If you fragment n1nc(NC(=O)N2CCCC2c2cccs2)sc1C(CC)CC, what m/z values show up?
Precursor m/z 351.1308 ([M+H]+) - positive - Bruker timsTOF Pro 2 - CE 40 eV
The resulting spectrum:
75.0019[0.07]
97.0111[0.11] <C5H5S+>
103.0547[0.11]
130.0691[0.09]
135.0268[0.08] <C8H7S+>
137.0424[0.91] <C8H9S+>
172.0907[0.75] <C7H14N3S+>
198.0699[1.00] <C8H12N3OS+>
